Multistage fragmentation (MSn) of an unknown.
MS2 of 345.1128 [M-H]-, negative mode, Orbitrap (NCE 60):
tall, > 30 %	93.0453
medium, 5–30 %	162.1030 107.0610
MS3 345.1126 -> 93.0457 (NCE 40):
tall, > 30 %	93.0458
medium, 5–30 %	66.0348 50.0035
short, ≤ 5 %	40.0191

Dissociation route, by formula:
C17H18ClN4O2- -(C12H13ClN2O2)-> C5H5N2-
{"formula": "C17H19ClN4O2", "smiles": "COc1cc(NC(=O)N2CCN(c3ccncc3)CC2)ccc1Cl"}
